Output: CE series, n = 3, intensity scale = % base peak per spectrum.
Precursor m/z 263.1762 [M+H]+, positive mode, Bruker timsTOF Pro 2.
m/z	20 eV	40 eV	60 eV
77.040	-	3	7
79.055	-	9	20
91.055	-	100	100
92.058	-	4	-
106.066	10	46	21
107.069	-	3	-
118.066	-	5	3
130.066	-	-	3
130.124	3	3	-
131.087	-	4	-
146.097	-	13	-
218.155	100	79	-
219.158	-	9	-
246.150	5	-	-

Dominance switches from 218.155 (C14H20NO+) to 91.055 (C7H7+) across the collision energy range.
Top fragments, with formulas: 218.155 C14H20NO+; 146.097 C10H12N+; 106.066 C7H8N+; 91.055 C7H7+; 79.055 C6H7+. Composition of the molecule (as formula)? C15H22N2O2. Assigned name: 2-amino-1-(2-ethyl-6-methylmorpholin-4-yl)-2-phenylethan-1-one. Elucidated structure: CCC1CN(C(=O)C(N)c2ccccc2)CC(C)O1.
